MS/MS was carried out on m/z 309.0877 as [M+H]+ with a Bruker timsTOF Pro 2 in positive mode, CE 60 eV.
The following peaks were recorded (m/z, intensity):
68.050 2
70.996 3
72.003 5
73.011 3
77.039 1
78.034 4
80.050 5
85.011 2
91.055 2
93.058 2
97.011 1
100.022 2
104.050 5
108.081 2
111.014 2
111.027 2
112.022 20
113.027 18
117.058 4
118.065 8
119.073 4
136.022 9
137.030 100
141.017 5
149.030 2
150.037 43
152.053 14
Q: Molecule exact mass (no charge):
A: 308.0795
Q: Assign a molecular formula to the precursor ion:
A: C15H15F2N2OS+
Q: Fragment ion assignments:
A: 152.053 C8H10NS+, 150.037 C8H8NS+, 137.030 C7H7NS+, 136.022 C7H6NS+, 112.022 C5H6NS+
Q: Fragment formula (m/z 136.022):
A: C7H6NS+
Q: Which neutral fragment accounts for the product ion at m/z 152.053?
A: C7H5F2NO
Q: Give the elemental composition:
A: C15H14F2N2OS
Q: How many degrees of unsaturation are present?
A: 9
Q: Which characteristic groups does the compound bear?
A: amide; benzene ring; thiazole; aryl fluoride
Q: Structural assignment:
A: Cc1csc(C(NC(=O)c2cccc(F)c2F)C2CC2)n1
Q: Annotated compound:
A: N-[cyclopropyl(4-methyl-1,3-thiazol-2-yl)methyl]-2,3-difluorobenzamide
